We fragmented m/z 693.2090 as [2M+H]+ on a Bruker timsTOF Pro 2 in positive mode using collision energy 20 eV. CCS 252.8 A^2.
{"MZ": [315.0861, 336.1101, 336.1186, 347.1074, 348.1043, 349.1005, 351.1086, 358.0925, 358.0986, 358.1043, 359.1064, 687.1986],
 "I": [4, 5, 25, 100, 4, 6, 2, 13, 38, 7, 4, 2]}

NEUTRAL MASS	346.0999
PRECURSOR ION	C28H39F2N4O10S2+
FRAGMENTS	347.1074 C14H20FN2O5S+
FORMULA	C14H19FN2O5S
RDBE	6
GROUPS	ester, amide, methoxy, sulfonamide, benzene ring, aryl fluoride
SMILES	COC(=O)c1ccc(F)cc1S(=O)(=O)N(C)CC(=O)NC(C)C
NAME	methyl 4-fluoro-2-[methyl({[(propan-2-yl)carbamoyl]methyl})sulfamoyl]benzoate
